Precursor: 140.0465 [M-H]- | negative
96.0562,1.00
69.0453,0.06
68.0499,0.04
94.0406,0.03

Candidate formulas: C5H7N3O2 (-0.4 ppm). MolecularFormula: C5H7N3O2. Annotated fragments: 96.0562 C4H6N3-. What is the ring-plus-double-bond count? 4. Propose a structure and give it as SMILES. Cn1nncc1CC(=O)O. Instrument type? Orbitrap ID-X. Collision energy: NCE 20.
